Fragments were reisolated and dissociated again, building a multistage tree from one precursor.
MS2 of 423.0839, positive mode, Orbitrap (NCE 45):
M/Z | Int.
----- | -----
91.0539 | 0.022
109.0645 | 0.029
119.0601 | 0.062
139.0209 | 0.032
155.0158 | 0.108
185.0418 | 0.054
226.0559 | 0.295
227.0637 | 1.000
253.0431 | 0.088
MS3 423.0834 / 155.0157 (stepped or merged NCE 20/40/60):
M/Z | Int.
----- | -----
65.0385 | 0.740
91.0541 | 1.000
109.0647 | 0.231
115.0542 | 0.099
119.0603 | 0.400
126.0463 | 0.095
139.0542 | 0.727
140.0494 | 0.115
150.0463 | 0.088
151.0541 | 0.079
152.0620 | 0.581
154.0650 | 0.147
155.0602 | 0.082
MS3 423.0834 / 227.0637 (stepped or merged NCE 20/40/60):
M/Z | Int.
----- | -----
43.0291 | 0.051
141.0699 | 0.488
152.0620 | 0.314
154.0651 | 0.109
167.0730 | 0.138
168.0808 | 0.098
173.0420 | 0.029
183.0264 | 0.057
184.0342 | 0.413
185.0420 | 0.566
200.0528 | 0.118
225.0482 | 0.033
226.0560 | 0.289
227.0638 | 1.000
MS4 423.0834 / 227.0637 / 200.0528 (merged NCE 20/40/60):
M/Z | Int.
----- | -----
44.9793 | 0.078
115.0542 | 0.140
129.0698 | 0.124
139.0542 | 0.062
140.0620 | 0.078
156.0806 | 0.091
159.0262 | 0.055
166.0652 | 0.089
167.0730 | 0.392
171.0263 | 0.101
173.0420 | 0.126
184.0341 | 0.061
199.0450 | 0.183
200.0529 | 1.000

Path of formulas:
C22H19N2O3S2+, minus C15H12N2OS gives C7H7O2S+
C22H19N2O3S2+, minus C9H8O3S gives C13H11N2S+, minus CHN gives C12H10NS+
- Adduct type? [M+H]+
- Candidate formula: C22H18N2O3S2
- Connectivity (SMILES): Cc1ccc(S(=O)(=O)CC(=O)Nc2nc(-c3ccc4ccccc4c3)cs2)cc1
